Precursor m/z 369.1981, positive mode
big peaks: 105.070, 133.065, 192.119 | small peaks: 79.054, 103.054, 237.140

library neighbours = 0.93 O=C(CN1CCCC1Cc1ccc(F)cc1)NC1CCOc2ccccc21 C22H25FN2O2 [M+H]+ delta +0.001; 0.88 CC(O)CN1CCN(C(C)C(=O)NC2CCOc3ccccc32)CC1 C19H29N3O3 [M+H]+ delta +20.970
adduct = [M+H]+
formula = C22H25FN2O2
precursor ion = C22H26FN2O2+
fragments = 192.119 C12H15FN+; 133.065 C9H9O+; 105.070 C8H9+
smiles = O=C(CN1CCCC1Cc1cccc(F)c1)NC1CCOc2ccccc21
instrument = Bruker timsTOF Pro 2
collision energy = 40 eV
ccs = 189.2
